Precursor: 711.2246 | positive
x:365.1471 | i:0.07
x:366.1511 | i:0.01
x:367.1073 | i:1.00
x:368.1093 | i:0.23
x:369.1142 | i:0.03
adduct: [2M+Na]+
formula: C18H17FN2O4
instrument: Bruker timsTOF Pro 2
collision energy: 20/40/60 eV combined
ccs: 249.9
